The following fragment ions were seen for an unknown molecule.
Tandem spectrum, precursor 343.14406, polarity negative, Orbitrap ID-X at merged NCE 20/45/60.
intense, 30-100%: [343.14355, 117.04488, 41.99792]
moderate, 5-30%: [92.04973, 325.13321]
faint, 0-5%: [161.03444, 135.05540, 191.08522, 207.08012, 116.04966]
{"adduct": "[M-H]-", "formula": "C22H20N2O2", "smiles": "NC(=O)c1ccccc1NC(=O)c1ccccc1CCc1ccccc1"}
